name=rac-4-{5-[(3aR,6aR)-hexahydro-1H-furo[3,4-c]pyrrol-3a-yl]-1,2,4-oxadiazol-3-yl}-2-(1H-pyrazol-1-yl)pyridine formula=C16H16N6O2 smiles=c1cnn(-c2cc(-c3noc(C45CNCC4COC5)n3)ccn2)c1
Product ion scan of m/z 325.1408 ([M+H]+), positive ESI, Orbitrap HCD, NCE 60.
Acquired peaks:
42.0338=0.06
44.0494=1.00
53.0385=0.06
55.0542=0.07
67.0541=0.04
69.0333=0.05
82.0649=0.06
83.0490=0.09
109.0282=0.04
117.0572=0.18
136.0506=0.10
142.0526=0.04
143.0603=0.04
144.0557=0.06
171.0667=0.35
186.0776=0.32
187.0617=0.58
254.1040=0.09
280.0837=0.05
282.0993=0.09
